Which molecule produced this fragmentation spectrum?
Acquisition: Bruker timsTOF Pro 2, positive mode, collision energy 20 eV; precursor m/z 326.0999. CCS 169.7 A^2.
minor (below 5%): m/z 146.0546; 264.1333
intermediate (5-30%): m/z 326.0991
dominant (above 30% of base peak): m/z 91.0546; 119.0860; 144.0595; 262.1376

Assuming [M+H]+, what neutral mass results? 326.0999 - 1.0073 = 325.0926 Da.
Accurate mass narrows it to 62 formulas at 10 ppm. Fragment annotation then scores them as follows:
C11H20FN3O3S2 -1.2 ppm, 100%
C14H19N3O2S2 +2.3 ppm, 98%
C12H24NO3PS2 -2.8 ppm, 100%
C10H19N3O7S -5.4 ppm, 100%
Fragment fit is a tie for C14H19N3O2S2 and C10H19N3O7S. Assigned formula C14H19N3O2S2 (+2.3 ppm, RDBE 7).
The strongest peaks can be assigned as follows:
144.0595 C5H10N3S+, loss of C9H10O2S
119.0860 C9H11+, loss of C5H9N3O2S2
91.0546 C7H7+, loss of C7H13N3O2S2; benzyl/tropylium
Bond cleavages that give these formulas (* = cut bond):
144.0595 *Nc1nnc(C(C)C)s1
119.0860 *CC(C)c1ccccc1
91.0546 *C(*)c1ccccc1
Here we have 2-phenyl-N-[5-(propan-2-yl)-1,3,4-thiadiazol-2-yl]propane-1-sulfonamide, C14H19N3O2S2, whose SMILES is CC(C)c1nnc(NS(=O)(=O)CC(C)c2ccccc2)s1.
